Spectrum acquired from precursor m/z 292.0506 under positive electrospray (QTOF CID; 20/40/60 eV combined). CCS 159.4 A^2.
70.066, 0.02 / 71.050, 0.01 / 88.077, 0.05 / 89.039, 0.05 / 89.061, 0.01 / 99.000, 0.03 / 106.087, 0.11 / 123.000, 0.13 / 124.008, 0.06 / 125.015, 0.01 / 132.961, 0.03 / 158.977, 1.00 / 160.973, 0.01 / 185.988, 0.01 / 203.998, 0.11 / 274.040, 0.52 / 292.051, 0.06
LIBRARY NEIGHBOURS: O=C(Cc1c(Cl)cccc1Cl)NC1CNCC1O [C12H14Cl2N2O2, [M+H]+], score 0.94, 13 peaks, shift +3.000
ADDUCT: [M+H]+
FORMULA: C12H15Cl2NO3
FRAGMENTS: 274.040 C12H14Cl2NO2+; 203.998 C8H8Cl2NO+; 158.977 C7H5Cl2+; 123.000 C7H4Cl+; 106.087 C4H12NO2+
SMILES: CC(CO)(CO)NC(=O)Cc1cccc(Cl)c1Cl
